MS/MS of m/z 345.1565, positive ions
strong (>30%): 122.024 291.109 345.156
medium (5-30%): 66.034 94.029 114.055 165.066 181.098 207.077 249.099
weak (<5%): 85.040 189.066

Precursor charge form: [M+H]+
Formula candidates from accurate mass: C10H26ClN6O3P (-0.1 ppm), C17H20N4O4 (+2.2 ppm), C13H25FO9 (+2.8 ppm), C19H27Cl2F (+5.3 ppm), C12H20F4N4O3 (+6.0 ppm); 60 CHNOPSFCl formulas within 10 ppm
Formula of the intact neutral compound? C17H20N4O4
What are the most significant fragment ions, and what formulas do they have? 291.109 C13H15N4O4+; 207.077 C10H11N2O3+; 165.066 C8H9N2O2+; 122.024 C6H4NO2+; 94.029 C5H4NO+
Annotation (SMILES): Cc1nnc(C2CN(C(=O)c3ccnc(OC4CCC4)c3)CCO2)o1
Give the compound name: 4-(2-cyclobutoxypyridine-4-carbonyl)-2-(5-methyl-1,3,4-oxadiazol-2-yl)morpholine
Instrument: Bruker timsTOF Pro 2
Which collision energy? 20/40/60 eV combined
CCS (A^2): 179.7
